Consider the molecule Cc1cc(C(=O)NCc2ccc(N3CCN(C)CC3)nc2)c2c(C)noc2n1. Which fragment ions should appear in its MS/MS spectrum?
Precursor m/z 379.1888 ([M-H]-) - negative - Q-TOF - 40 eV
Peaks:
106.0295:100 107.0395:3 120.0461:5 147.0565:11 176.1225:4 189.0550:6 231.1267:3
Ion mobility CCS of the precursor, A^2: 204.4
